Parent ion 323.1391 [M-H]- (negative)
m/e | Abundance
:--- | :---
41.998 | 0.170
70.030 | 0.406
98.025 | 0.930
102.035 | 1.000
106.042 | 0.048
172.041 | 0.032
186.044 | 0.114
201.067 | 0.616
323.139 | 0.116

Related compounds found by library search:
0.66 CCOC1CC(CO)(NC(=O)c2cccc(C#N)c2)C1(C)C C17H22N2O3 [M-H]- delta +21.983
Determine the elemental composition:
C19H20N2O3
Best-matching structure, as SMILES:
COc1ccc(CC(C)(O)CNC(=O)c2cccc(C#N)c2)cc1
MS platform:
Orbitrap ID-X, MSn scans merged into one pseudo-MS2
CE:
merged NCE 20/30/40/60
